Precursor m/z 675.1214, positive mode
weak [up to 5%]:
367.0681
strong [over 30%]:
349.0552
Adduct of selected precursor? [2M+Na]+
What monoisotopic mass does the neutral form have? 326.0660
Chemical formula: C10H13F3N4O3S
MS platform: Bruker timsTOF Pro 2
Energy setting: 20/40/60 eV combined
Collision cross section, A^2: 224.6
